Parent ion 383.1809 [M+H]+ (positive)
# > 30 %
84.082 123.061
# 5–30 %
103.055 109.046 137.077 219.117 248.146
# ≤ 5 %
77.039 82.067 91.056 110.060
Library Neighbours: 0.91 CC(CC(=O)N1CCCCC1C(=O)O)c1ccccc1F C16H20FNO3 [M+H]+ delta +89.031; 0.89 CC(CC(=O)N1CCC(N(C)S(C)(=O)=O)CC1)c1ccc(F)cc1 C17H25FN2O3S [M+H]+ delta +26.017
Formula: C19H27FN2O3S
Smiles: CC(CC(=O)N1CCC(N2CCS(=O)(=O)CC2)CC1)c1ccccc1F
Name: 4-{1-[3-(2-fluorophenyl)butanoyl]piperidin-4-yl}-1lambda6-thiomorpholine-1,1-dione
Instrument: Bruker timsTOF Pro 2
Collision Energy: 40 eV
Ccs: 184.7
